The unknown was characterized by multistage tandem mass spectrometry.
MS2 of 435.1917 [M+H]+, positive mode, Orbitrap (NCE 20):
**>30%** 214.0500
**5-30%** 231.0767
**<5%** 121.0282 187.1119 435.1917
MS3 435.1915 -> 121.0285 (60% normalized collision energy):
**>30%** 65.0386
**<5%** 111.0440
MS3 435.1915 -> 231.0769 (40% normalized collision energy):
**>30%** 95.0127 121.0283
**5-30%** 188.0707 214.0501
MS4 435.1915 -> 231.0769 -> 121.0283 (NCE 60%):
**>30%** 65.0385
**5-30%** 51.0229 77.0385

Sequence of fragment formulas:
C25H27N2O5+ -(C18H22N2O3)-> C7H5O2+
C25H27N2O5+ -(C13H16O2)-> C12H11N2O3+ -(C5H6N2O)-> C7H5O2+
formula: C25H26N2O5
class: Anilides
name: JW 55
smiles: COc1ccc(C2(CNC(=O)c3ccc(NC(=O)c4ccco4)cc3)CCOCC2)cc1
